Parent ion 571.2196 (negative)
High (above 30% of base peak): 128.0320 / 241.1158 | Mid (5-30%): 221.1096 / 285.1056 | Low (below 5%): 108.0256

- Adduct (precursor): [2M-H]-
- Candidate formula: C13H16F2N2O3
- Note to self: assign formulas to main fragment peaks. 285.1056 C13H15F2N2O3-, 241.1158 C12H15F2N2O-, 221.1096 C12H14FN2O-, 128.0320 C6H4F2N-
- Rings/DBs: 6
- Deduced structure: CC(C)(C)C(NC(=O)c1ccc(C(F)F)nc1)C(=O)O
- Instrument: Bruker timsTOF Pro 2
- Which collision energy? 60 eV
- Collision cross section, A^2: 230.8
